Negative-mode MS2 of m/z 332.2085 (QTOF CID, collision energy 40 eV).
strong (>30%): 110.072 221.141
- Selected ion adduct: [M-H]-
- From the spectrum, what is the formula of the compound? C17H27N5O2
- Which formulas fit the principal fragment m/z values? 221.141 C11H17N4O-; 110.072 C5H8N3-
- Connectivity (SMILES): CCc1cc(NC(=O)C2CCCN(C(=O)NC3CCCC3)C2)[nH]n1
